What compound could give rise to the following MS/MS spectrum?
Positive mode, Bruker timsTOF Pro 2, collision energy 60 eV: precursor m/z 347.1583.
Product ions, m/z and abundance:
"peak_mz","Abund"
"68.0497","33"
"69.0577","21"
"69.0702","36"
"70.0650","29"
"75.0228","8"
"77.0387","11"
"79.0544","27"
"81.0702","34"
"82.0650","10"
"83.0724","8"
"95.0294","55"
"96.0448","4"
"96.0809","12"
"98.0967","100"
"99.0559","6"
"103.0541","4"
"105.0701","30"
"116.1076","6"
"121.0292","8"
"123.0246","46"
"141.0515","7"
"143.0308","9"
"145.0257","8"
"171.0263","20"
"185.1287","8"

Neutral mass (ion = [M+H]+): 347.1583 - 1.0073 = 346.1510 Da.
Elemental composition C16H21F3N2O3 (+1.7 ppm, RDBE 6), picked from 65 formulas within 10 ppm.
Explained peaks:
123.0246 C7H4FO+, loss of C9H18F2N2O2
98.0967 C6H12N+, loss of C10H10F3NO3
81.0702 C6H9+, loss of C10H13F3N2O3
69.0702 C5H9+, loss of C11H13F3N2O3
68.0497 C4H6N+, loss of C12H16F3NO3
Taken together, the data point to CC(O)C1CCN(C(=O)NCCOc2cccc(C(F)(F)F)c2)C1 (C16H21F3N2O3).
